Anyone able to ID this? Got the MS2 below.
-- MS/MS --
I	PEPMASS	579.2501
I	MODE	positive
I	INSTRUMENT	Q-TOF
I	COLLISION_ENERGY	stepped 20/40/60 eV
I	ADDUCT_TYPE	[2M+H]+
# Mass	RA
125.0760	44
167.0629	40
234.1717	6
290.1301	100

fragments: 290.1301 C15H17FN3O2+
formula: C15H16FN3O2
rdbe: 9
groups: secondary amine, benzene ring, pyrrolidine, aryl fluoride
smiles: Fc1ccc(OCc2noc(C3CC34CCNC4)n2)cc1
